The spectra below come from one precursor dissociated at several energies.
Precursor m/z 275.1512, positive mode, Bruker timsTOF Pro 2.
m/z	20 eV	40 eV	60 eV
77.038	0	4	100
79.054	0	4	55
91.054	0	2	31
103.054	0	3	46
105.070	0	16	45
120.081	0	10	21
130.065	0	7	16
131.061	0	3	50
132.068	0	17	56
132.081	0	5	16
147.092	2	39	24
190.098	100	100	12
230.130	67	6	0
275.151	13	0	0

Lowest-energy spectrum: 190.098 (C10H12N3O+) on top. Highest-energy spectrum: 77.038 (C6H5+) on top.
Give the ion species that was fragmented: [M+H]+. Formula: C14H18N4O2. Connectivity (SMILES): CCC(C(N)=O)n1c(=O)ncn1-c1cc(C)ccc1C.
